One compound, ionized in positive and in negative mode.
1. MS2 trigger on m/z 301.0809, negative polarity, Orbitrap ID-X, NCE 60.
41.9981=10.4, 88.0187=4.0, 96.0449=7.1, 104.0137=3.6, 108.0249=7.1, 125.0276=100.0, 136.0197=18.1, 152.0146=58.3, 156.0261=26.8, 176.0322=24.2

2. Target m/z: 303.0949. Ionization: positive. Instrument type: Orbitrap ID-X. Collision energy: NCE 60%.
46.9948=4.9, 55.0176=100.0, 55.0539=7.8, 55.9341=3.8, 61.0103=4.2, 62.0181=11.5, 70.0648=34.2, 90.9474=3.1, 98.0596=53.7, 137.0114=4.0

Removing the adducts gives 302.0882 from 301.0809 as [M-H]-, 302.0876 from 303.0949 as [M+H]+.
What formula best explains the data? C13H13F3N2O3. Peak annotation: from the [M+H]+ precursor, 98.0596 C5H8NO+; 70.0648 C4H8N+; 55.0539 C4H7+; 55.0176 C3H3O+. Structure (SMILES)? O=C1CCCC(C(=O)Nc2ccc(OC(F)F)c(F)c2)N1.
